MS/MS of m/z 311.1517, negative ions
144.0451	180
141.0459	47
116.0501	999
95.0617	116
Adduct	[M-H]-
Candidate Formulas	C10H20N10S (-1.1 ppm), C17H20N4O2 (+1.1 ppm), C9H24N6O4S (+3.2 ppm), C11H22F2N4O4 (-6.2 ppm); 31 CHNOPSFCl formulas within 10 ppm
Formula	C17H20N4O2
Groups	amide; benzene ring; pyrazole
Smiles	c1cccc2c1N(C(C)=O)C(C(=O)NCc1cc(C)nn1C)C2
Instrument	Bruker timsTOF Pro 2
Collision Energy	60 eV
Ccs	177.1
